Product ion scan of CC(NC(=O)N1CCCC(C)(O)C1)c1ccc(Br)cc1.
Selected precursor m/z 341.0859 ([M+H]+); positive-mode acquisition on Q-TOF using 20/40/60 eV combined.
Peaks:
| m/z | rel. int. |
|---|---|
| 98.0966 | 100 |
| 104.0621 | 29 |
| 323.0759 | 13 |
| 182.9810 | 12 |
| 141.1028 | 10 |
| 70.0652 | 8 |
| 116.1073 | 6 |
| 341.0858 | 6 |
| 103.0543 | 3 |
| 78.0463 | 3 |
Ion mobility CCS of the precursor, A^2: 172.0
